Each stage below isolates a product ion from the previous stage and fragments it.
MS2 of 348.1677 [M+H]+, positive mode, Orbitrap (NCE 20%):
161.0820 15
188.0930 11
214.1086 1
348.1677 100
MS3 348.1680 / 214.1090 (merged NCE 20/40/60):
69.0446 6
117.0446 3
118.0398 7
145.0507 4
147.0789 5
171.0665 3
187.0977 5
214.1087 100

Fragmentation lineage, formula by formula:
C17H18N9+, minus C6H6N4 gives C11H12N5+
{"formula": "C17H17N9", "smiles": "c1cnn(-c2cc(N3CCN(c4nccn5nccc45)CC3)ncn2)c1", "name": "4-(1H-pyrazol-1-yl)-6-(4-{pyrazolo[1,5-a]pyrazin-4-yl}piperazin-1-yl)pyrimidine"}
